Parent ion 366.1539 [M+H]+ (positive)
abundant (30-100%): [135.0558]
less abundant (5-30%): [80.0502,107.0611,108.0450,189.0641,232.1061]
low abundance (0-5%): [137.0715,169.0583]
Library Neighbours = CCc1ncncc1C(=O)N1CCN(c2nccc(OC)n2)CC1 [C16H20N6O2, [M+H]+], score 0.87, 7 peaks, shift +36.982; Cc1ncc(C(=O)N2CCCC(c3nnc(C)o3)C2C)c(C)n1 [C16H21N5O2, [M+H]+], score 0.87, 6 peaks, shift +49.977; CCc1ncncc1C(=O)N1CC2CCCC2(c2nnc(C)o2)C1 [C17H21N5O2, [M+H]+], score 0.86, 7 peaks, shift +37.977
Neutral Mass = 365.1463
Candidate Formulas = C17H18F3N5O (+0.8 ppm), C20H17F2N5 (+3.9 ppm), C13H25FN5O2PS (+4.3 ppm), C14H27N3O4S2 (+6.4 ppm), C14H22ClF2N5O2 (+9.9 ppm); 70 CHNOPSFCl formulas within 10 ppm
Formula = C17H18F3N5O
Smiles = c1ccc(C(F)(F)F)c(N2CCN(C(=O)c3c(C)ncnc3C)CC2)n1
Instrument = Bruker timsTOF Pro 2
Collision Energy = 40 eV
Ccs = 185.2
